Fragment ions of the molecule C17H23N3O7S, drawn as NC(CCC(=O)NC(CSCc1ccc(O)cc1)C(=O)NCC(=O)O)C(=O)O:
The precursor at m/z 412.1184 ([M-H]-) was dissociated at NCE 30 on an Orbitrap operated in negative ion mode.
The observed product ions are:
306.0776 999 C10H16N3O6S-
272.0896 462 C10H14N3O6-
143.0464 379 C5H7N2O3-
254.0790 326 C10H12N3O5-
128.0355 268 C5H6NO3-
160.0076 213 C5H6NO3S-
210.0889 147 C9H12N3O3-
179.0465 138 C8H7N2O3-
